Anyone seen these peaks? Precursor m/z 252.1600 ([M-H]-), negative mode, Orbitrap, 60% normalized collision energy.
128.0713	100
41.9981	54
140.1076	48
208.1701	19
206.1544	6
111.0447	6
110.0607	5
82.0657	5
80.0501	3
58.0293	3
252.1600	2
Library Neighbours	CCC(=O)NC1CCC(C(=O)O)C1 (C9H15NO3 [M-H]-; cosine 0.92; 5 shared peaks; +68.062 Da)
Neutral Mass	253.1678
Candidate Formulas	C9H24ClN5O (+1.3 ppm), C8H24N5O2P (+2.0 ppm), C14H23NO3 (-2.0 ppm); 6 CHNOPSFCl formulas within 5 ppm
Formula	C14H23NO3
Fragments	208.1701 C13H22NO-; 206.1544 C13H20NO-; 140.1076 C8H14NO-; 128.0713 C6H10NO2-; 41.9981 CNO-
Smiles	O=C(O)C1CCC(NC(=O)C2CCCCCC2)C1
